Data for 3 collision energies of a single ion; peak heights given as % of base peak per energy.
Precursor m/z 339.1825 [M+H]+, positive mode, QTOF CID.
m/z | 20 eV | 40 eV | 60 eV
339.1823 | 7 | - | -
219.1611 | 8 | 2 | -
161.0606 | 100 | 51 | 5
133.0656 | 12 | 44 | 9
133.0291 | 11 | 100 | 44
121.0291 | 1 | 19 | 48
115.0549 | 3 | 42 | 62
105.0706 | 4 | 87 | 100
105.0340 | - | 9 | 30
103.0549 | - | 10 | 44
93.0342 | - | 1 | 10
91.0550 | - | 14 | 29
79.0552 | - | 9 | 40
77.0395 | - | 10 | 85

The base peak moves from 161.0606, C10H9O2+, at the lowest energy to 105.0706, C8H9+, at the highest.
formula: C19H22N4O2
smiles: C=CCOc1ccccc1C(=O)N1CCC(n2cc(C3CC3)nn2)C1
